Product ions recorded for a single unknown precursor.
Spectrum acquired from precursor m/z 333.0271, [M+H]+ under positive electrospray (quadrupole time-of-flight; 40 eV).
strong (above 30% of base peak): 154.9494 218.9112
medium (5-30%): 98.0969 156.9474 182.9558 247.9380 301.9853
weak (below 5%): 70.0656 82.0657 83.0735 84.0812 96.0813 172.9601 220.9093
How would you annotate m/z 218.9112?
C6H4BrO2S+
Losses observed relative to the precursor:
CH5N (methylamine) to 301.9853
What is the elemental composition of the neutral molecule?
C12H17BrN2O2S
Anyone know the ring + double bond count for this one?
5
Best-matching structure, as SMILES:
CNCC1CCCN1S(=O)(=O)c1cccc(Br)c1
